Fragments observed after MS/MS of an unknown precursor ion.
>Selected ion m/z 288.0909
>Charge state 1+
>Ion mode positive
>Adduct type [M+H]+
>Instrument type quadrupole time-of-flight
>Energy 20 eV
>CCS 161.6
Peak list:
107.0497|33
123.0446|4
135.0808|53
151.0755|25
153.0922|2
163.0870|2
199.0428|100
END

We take [M+H]+, so the intact neutral weighs 288.0909 - 1.0073 = 287.0836 Da.
Formula: C12H17NO5S, +3.1 ppm, RDBE 5 (one of 33 candidates at 10 ppm).
Taking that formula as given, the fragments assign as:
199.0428 C9H11O3S+, loss of C3H7NO2
135.0808 C9H11O+, loss of C3H7NO4S
107.0497 C7H7O+, loss of C5H11NO4S
Which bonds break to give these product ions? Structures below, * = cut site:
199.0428 *S(=O)(=O)c1ccc(OCC)cc1C
135.0808 *c1ccc(OCC)cc1C
107.0497 *Oc1ccc(*)c(C)c1
What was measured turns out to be c1(S(=O)(=O)N(C)CC(=O)O)ccc(OCC)cc1C, i.e. C12H17NO5S.
